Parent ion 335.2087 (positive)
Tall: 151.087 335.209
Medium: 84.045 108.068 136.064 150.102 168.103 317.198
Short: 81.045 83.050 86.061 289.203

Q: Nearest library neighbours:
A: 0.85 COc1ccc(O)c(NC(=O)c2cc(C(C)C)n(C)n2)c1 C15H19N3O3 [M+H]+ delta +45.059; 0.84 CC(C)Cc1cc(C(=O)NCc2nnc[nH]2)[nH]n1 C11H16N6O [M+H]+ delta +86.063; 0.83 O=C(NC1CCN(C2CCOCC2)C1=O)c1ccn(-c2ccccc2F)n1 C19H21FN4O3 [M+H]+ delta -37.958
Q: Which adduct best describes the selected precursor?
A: [M+H]+
Q: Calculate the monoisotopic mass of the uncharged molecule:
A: 334.2005
Q: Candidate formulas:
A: C17H26N4O3 (+2.8 ppm), C15H23FN8 (-4.6 ppm), C17H26F4N2 (-5.4 ppm), C11H27N8O2P (+5.9 ppm), C14H27F5N2O (-8.8 ppm); 19 CHNOPSFCl formulas within 10 ppm
Q: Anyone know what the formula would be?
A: C17H26N4O3
Q: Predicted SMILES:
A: CC(C)c1cc(C(=O)NC2CCN(C3CCOCC3)C2=O)nn1C
Q: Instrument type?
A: Bruker timsTOF Pro 2
Q: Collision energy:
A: stepped 20/40/60 eV
Q: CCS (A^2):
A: 189.1
